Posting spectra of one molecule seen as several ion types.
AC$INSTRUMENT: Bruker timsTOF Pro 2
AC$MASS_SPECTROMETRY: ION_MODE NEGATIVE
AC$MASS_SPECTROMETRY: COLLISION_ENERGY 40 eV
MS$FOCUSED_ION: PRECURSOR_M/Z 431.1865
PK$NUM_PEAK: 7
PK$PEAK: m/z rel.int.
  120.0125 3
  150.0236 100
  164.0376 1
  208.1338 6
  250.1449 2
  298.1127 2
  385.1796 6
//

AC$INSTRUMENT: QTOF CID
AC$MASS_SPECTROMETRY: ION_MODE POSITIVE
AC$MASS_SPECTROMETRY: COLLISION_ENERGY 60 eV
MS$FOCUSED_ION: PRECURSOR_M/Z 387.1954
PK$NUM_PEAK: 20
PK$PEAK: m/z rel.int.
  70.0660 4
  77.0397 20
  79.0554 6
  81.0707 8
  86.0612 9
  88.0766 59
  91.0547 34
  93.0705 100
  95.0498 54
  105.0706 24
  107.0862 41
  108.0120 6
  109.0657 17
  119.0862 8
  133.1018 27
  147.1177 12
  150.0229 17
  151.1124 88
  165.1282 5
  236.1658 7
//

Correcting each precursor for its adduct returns 386.1883 from 431.1865 as [M+HCOO]-; 386.1881 from 387.1954 as [M+H]+.
1. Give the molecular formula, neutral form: C18H30N2O5S
2. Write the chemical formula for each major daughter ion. from the [M+HCOO]- precursor, 385.1796 C18H29N2O5S-; 208.1338 C12H18NO2-; 150.0236 C4H8NO3S-
3. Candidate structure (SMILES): O=C(CC12CC3CC(CC(O)(C3)C1)C2)NCCS(=O)(=O)N1CCOCC1
